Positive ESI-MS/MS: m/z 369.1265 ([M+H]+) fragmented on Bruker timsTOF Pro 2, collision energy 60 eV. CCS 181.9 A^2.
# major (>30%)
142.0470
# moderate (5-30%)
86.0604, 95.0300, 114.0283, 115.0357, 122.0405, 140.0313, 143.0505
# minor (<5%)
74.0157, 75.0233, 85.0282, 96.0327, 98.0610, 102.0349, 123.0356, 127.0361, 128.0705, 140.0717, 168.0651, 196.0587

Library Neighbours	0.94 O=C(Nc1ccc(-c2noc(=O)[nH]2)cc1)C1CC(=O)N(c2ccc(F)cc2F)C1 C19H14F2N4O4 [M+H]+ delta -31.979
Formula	C17H18F2N2O5
Rdbe	9
Smiles	O=C(O)CC1CN(C(=O)C2CC(=O)N(c3ccc(F)cc3F)C2)CCO1
